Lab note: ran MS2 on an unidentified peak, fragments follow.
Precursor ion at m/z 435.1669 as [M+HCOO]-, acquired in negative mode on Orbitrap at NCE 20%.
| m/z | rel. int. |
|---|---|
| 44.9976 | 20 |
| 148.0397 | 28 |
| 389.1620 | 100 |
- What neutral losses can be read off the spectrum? CH2O2 (formic acid from the adduct) to 389.1620
- What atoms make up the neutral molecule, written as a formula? C22H22N4O3
- Inferred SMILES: Cc1nn(CCNC(=O)Cn2c(=O)oc3ccccc32)c(C)c1-c1ccccc1
